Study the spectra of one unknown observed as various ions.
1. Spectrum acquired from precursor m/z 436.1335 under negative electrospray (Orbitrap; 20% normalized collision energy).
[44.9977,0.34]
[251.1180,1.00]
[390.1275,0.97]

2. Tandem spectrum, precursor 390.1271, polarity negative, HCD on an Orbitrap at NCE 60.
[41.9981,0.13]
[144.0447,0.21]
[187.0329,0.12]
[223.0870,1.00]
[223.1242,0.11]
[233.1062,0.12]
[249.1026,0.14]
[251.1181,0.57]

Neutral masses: 391.1353 from 436.1335 as [M+HCOO]-, 391.1344 from 390.1271 as [M-H]-.
formula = C22H21N3O2S
fragments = from the [M-H]- precursor, 251.1181 C16H15N2O-; 249.1026 C16H13N2O-; 223.0870 C14H11N2O-; 144.0447 C9H6NO-; 41.9981 CNO-
smiles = O=C(NCc1cccs1)Nc1ccc2c(c1)N(C(=O)c1ccccc1)CCC2
